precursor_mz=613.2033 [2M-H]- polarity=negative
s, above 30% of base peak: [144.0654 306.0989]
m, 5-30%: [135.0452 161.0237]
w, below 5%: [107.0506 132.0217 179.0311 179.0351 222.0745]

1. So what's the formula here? C15H17NO6
2. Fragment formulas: 306.0989 C15H16NO6-; 161.0237 C9H5O3-; 144.0654 C6H10NO3-; 135.0452 C8H7O2-
3. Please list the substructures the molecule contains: carboxylic acid; amide; benzene ring; morpholine
4. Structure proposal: O=C(O)CC1CN(C(=O)Cc2ccc3c(c2)OCO3)CCO1
5. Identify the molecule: 2-{4-[2-(1,3-dioxaindan-5-yl)acetyl]morpholin-2-yl}acetic acid
6. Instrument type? Bruker timsTOF Pro 2
7. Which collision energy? stepped 20/40/60 eV
8. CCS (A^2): 233.8
